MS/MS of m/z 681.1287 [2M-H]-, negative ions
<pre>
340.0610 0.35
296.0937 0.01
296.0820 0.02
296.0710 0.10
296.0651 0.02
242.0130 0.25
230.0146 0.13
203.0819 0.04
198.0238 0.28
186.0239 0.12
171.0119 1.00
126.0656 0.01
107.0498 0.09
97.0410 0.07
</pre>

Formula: C13H15N3O6S
Rdbe: 8
Smiles: c1(S(=O)(=O)NCCc2nc(C)no2)ccc(C(=O)O)c(OC)c1
Instrument: Bruker timsTOF Pro 2
Collision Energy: 40 eV
Ccs: 243.1
